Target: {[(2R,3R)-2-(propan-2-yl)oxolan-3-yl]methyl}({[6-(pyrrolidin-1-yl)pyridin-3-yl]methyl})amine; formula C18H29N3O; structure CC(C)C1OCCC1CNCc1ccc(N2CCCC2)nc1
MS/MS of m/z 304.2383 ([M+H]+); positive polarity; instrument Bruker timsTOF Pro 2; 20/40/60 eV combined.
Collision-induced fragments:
# MAJOR [above 30% of base peak]
161.1082 [C10H13N2+], 163.1238 [C10H15N2+], 304.2387 [C18H30N3O+]
# MODERATE [5-30%]
106.0659 [C7H8N+], 107.0613 [C6H7N2+], 133.0766 [C8H9N2+], 147.0928 [C9H11N2+], 149.1080 [C9H13N2+]
